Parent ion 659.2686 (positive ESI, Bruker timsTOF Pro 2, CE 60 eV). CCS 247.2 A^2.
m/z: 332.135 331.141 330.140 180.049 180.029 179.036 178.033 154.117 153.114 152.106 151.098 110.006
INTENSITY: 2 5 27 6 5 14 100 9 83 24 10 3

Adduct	[2M+H]+
Formula	C16H19N5OS
Smiles	C(c1nc(-c2ccsc2)oc1C)N1CCn2c(CC)nnc2C1
